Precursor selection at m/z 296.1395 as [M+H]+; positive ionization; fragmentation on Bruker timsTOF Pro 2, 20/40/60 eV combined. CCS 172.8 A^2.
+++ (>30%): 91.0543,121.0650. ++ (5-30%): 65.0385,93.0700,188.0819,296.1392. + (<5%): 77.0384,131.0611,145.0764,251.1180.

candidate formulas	C17H17N3O2 (+0.5 ppm), C14H21ClF3N (+2.6 ppm), C11H22ClN3O4 (+7.9 ppm), C10H22N3O5P (+8.5 ppm), C12H23FNO4P (-9.0 ppm); 24 CHNOPSFCl formulas within 10 ppm
formula	C17H17N3O2
diagnostic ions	91.0543 = benzyl/tropylium, 77.0384 = phenyl
rdbe	11
smiles	COc1ccccc1CNC(=O)Cn1ncc2ccccc21
